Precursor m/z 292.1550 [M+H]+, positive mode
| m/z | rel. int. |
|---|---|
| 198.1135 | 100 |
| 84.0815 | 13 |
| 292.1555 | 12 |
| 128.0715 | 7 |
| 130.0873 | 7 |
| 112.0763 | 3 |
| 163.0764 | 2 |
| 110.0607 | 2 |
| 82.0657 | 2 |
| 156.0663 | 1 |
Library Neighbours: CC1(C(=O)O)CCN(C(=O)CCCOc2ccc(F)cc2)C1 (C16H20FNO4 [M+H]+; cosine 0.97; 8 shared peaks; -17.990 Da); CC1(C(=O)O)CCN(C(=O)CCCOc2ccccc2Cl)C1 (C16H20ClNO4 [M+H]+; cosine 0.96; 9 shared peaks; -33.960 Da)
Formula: C16H21NO4
Smiles: CC1(C(=O)O)CCN(C(=O)CCCOc2ccccc2)C1
Instrument: Bruker timsTOF Pro 2
Collision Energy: 20/40/60 eV combined
Ccs: 170.5
